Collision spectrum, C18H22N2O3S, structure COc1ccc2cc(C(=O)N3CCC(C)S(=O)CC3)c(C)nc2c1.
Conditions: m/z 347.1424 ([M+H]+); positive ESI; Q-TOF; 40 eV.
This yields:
- tall [above 30% of base peak]: 218.0814 202.0865 200.0708 172.0758
- medium [5-30%]: 347.1425 187.0993 173.0831
CCS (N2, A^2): 181.8
